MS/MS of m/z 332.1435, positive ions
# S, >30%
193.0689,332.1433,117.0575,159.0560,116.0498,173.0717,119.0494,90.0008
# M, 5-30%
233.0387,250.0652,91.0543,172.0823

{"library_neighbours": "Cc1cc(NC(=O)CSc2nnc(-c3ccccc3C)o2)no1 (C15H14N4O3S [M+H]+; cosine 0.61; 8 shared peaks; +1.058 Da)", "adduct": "[M+H]+", "formula": "C17H21N3O2S", "fragments": "233.0387 C11H9N2O2S+; 159.0560 C9H7N2O+; 90.0008 C2H4NOS+", "smiles": "Cc1ccccc1-c1nnc(SCC(=O)NC2CCCCC2)o1", "instrument": "Bruker timsTOF Pro 2", "collision_energy": "stepped 20/40/60 eV", "ccs": "187.0"}
